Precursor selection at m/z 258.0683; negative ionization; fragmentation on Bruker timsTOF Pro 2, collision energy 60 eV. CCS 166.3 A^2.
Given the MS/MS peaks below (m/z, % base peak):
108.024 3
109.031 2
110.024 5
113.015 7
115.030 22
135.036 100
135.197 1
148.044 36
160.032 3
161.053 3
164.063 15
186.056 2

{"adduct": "[M-H]-", "neutral_mass": "259.0757", "precursor_ion": "C13H9FN3O2-", "fragments": "148.044 C8H5FN2-; 135.036 C7H4FN2-; 115.030 C7H3N2-", "formula": "C13H10FN3O2", "rdbe": "10", "groups": "amide; benzene ring; furan; imidazole; aryl fluoride", "smiles": "c1(F)ccc2[nH]c(CNC(=O)c3ccoc3)nc2c1"}
